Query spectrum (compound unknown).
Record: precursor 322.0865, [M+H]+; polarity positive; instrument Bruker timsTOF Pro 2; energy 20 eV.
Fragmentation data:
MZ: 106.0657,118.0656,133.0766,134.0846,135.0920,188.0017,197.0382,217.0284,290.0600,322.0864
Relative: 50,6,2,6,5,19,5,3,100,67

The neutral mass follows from [M+H]+ as 322.0865 - 1.0073 = 321.0792 Da.
73 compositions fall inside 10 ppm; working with C14H15N3O4S (+2.8 ppm; RDBE 9).
Here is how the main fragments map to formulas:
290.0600 C13H12N3O3S+, loss of methanol (CH4O)
197.0382 C8H9N2O2S+, loss of C6H7NO2
188.0017 C6H6NO4S+, loss of C8H10N2
135.0920 C8H11N2+, loss of C6H5NO4S
134.0846 C8H10N2+, loss of C6H6NO4S
118.0656 C8H8N+, loss of C6H8N2O4S
106.0657 C7H8N+, loss of C7H8N2O4S
Which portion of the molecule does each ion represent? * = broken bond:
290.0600 *C(=O)c1cc(S(=O)(=O)N2CC(c3ccccn3)C2)c[nH]1
197.0382 *S(=O)(=O)N1CC(c2ccccn2)C1
188.0017 *S(=O)(=O)c1c[nH]c(C(=O)OC)c1
135.0920 *N1CC(c2ccccn2)C1
Correct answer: COC(=O)c1cc(S(=O)(=O)N2CC(c3ccccn3)C2)c[nH]1 with formula C14H15N3O4S
